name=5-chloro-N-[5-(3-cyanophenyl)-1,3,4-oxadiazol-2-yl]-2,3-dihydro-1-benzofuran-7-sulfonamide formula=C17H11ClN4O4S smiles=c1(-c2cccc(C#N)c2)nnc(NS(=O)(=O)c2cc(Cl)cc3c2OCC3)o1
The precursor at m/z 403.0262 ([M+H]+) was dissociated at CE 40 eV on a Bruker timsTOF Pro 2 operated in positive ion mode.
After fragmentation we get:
strong (30-100%): 153.011 [C8H6ClO+], 125.016 [C7H6Cl+]. medium (5-30%): 169.006, 118.042, 141.011 [C7H6ClO+], 216.972 [C8H6ClO3S+], 89.039 [C7H5+]. weak (0-5%): 99.000.
Ion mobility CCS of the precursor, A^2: 196.2
